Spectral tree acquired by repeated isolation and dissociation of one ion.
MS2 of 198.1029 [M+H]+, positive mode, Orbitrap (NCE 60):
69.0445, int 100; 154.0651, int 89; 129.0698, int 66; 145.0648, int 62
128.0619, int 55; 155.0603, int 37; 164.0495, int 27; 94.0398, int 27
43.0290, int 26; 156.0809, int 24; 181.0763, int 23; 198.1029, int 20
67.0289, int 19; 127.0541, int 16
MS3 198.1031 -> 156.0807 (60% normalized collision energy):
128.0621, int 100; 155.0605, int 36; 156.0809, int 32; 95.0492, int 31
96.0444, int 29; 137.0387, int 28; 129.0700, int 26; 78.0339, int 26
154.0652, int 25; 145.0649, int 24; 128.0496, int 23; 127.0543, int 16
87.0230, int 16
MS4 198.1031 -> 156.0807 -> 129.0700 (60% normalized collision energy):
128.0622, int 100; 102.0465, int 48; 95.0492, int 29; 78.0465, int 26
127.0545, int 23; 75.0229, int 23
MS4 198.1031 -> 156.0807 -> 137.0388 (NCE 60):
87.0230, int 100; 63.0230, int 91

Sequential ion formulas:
C12H12N3+ -(CH2N2)-> C11H10N+ -(CHN)-> C10H9+
C12H12N3+ -(CH2N2)-> C11H10N+ -(H5N)-> C11H5+
Formula: C12H11N3
Smiles: Nc1nccc(C=Cc2ccccc2)n1
